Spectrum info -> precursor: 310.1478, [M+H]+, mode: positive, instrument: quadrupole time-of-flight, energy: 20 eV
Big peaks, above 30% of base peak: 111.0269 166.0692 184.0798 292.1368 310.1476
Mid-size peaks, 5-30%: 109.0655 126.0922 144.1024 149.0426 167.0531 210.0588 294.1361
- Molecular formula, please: C16H23NO3S
- What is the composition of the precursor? C16H24NO3S+
- Precursor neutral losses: H2O (water) to 292.1368
- Double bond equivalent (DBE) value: 6
- Candidate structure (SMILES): CC1(CNC(=O)C2(O)CCCCC2)OCCc2sccc21
- Identified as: 1-hydroxy-N-({4-methyl-4H,6H,7H-thieno[3,2-c]pyran-4-yl}methyl)cyclohexane-1-carboxamide
